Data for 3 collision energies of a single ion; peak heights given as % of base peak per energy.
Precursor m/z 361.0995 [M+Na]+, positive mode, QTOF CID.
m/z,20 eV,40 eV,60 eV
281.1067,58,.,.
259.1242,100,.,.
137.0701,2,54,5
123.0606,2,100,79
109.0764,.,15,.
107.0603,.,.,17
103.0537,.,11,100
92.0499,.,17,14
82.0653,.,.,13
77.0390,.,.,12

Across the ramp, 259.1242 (C15H16FN2O+) is the base peak at the low end and 103.0537 (C8H7+) at the high end.
Which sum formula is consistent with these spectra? C16H19FN2O3S
Structure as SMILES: COc1cc(NC(C)c2ccccc2F)ccc1NS(C)(=O)=O
